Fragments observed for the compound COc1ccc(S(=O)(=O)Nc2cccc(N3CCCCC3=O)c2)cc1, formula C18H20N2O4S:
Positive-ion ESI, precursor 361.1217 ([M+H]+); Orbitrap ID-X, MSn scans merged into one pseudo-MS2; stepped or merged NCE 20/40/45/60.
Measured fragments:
# > 30 %
134.0838 [C8H10N2+], 189.1022 [C11H13N2O+], 361.1208 [C18H21N2O4S+]
# 5–30 %
121.0760 [C7H9N2+], 133.0760 [C8H9N2+], 161.1073 [C10H13N2+], 162.1151 [C10H14N2+], 190.1100 [C11H14N2O+]
